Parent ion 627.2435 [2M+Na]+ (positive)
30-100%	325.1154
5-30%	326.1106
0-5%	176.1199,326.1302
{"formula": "C16H18N2O4", "instrument": "Bruker timsTOF Pro 2", "collision_energy": "20 eV", "ccs": "221.7"}
